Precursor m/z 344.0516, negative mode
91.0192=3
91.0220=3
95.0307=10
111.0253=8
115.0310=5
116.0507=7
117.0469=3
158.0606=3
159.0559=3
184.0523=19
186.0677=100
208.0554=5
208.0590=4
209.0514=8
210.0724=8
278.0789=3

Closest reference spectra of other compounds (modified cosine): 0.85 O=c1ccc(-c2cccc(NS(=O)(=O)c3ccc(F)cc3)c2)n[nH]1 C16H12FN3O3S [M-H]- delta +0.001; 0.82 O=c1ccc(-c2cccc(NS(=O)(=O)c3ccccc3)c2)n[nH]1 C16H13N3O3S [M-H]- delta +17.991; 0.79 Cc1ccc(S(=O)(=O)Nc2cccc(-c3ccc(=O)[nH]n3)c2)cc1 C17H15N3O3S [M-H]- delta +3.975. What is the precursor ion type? [M-H]-. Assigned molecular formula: C16H12FN3O3S. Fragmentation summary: 208.0590 C11H11FNS-, 208.0554 C9H10N3OS-, 186.0677 C10H8N3O-, 95.0307 C6H4F-. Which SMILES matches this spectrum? O=c1ccc(-c2cccc(NS(=O)(=O)c3cccc(F)c3)c2)n[nH]1. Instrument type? Bruker timsTOF Pro 2. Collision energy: 60 eV. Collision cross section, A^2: 177.3.
